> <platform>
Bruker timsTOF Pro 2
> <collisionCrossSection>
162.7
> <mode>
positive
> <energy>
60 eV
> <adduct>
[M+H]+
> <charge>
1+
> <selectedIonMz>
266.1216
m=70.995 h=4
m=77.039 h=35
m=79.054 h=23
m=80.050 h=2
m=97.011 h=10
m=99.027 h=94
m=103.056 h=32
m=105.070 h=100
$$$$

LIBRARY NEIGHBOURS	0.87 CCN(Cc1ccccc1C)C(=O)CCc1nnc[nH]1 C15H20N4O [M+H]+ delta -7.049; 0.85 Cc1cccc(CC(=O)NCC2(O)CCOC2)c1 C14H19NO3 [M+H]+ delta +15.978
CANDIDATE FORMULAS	C14H19NO2S (+2.5 ppm), C9H14F3N5O (-2.7 ppm), C11H17F2NO4 (+6.6 ppm); 11 CHNOPSFCl formulas within 10 ppm
FORMULA	C14H19NO2S
PRECURSOR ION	C14H20NO2S+
FRAGMENTS	105.070 C8H9+; 99.027 C5H7S+; 77.039 C6H5+
SMILES	Cc1ccc(CC(=O)NCC2(O)CCSC2)cc1
